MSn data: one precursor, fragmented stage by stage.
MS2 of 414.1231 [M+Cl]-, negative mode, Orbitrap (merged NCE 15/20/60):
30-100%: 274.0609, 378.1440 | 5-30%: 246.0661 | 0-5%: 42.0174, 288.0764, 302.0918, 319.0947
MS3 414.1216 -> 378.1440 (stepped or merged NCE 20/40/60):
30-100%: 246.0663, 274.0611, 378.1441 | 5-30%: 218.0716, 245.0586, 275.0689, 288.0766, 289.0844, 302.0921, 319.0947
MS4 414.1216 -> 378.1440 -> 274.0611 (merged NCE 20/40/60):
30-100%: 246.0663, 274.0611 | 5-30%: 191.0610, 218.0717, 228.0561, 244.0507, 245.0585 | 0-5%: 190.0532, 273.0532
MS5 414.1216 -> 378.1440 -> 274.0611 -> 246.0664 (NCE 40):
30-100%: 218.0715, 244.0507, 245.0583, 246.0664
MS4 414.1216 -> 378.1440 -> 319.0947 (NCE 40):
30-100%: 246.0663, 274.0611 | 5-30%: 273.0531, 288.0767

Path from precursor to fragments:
C21H21ClN3O4- -(ClH)-> C21H20N3O4- -(C5H12O2)-> C16H8N3O2- -(CO)-> C15H8N3O-
C21H21ClN3O4- -(ClH)-> C21H20N3O4- -(C3H7O)-> C18H13N3O3-
What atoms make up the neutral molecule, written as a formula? C21H21N3O4. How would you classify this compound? Benzodiazines. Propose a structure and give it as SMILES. C#Cc1cccc(Nc2ncnc3cc(OCCOC)c(OCCO)cc23)c1.
